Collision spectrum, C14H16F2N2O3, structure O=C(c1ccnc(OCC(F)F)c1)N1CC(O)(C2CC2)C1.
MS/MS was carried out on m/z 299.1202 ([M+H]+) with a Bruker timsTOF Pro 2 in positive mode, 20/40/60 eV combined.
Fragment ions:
299.1213 = 999 / 281.1114 = 21 / 215.0637 = 228 / 186.0370 = 251 / 159.0497 = 255 / 158.0419 = 73 / 151.0509 = 33 / 139.0434 = 38 / 133.0400 = 22 / 131.0309 = 22 / 105.0452 = 24 / 95.0369 = 43 / 90.0342 = 24 / 83.0295 = 32
Ion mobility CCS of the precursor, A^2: 172.1
